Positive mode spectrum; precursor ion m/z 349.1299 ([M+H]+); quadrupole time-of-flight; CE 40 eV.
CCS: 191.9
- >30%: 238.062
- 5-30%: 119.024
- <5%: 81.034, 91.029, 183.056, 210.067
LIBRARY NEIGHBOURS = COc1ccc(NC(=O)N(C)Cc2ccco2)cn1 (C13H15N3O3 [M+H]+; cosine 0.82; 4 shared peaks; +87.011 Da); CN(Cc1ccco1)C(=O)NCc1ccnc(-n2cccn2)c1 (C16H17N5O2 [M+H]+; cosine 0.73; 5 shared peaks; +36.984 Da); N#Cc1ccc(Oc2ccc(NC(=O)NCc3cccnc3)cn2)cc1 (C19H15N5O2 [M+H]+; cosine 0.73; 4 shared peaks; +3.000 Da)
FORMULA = C19H16N4O3
FRAGMENTS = 238.062 C13H8N3O2+, 210.067 C12H8N3O+, 119.024 C6H3N2O+, 81.034 C5H5O+
SMILES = c1(Oc2ccc(NC(=O)N(C)Cc3ccco3)cn2)cccc(C#N)c1
NAME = 1-[6-(3-cyanophenoxy)pyridin-3-yl]-3-[(furan-2-yl)methyl]-3-methylurea
